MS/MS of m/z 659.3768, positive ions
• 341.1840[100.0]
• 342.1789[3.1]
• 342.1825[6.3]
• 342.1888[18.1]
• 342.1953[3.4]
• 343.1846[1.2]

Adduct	[2M+Na]+
Formula	C18H26N2O3
Fragments	341.1840 C18H26N2NaO3+
Instrument	Bruker timsTOF Pro 2
Collision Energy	20 eV
Ccs	250.7
